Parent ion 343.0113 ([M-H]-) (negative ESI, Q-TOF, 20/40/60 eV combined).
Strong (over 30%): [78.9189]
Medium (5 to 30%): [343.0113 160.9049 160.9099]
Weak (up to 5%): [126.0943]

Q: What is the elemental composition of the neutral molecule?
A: C13H17BrN2O2S
Q: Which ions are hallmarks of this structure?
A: 78.9189 = bromide
Q: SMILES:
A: O=C(NCc1ccc(Br)s1)N1CCOCC1C1CC1
